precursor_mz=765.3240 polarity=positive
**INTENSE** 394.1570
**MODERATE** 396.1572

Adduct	[2M+Na]+
Formula	C20H25N3O2S
Instrument	Bruker timsTOF Pro 2
Collision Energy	20 eV
Ccs	271.1
